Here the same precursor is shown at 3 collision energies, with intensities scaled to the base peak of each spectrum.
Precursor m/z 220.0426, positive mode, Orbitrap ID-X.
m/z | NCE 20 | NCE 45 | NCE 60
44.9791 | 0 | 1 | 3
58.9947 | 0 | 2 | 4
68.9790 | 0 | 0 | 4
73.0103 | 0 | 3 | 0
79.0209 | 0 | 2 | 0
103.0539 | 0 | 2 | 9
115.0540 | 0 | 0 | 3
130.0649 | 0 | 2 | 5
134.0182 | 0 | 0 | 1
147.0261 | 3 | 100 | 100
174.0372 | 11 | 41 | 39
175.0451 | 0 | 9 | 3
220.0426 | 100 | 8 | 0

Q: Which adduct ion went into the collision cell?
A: [M+H]+
Q: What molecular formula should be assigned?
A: C11H9NO2S
Q: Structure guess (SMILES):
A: O=C(O)Cc1scnc1-c1ccccc1
